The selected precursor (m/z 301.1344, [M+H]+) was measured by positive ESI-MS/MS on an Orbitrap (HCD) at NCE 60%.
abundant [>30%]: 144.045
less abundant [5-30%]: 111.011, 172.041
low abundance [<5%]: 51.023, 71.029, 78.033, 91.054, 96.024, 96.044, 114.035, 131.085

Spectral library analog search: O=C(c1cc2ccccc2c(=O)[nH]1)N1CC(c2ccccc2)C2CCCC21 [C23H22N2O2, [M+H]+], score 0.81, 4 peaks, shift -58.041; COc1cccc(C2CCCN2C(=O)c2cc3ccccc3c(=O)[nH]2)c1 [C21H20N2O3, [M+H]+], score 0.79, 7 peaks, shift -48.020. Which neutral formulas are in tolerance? C10H25N2O4PS (-0.5 ppm), C17H17FN2O2 (-0.9 ppm), C12H18ClFN6 (+1.9 ppm), C13H26Cl2O3 (+4.1 ppm); 20 CHNOPSFCl formulas within 5 ppm. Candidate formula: C17H17FN2O2. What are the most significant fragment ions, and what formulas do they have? 111.011 C5H2FNO+; 91.054 C7H7+. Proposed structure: COc1cnc(C(=O)N2CCC(c3ccccc3)C2)c(F)c1. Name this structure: 3-fluoro-5-methoxy-2-(3-phenylpyrrolidine-1-carbonyl)pyridine.
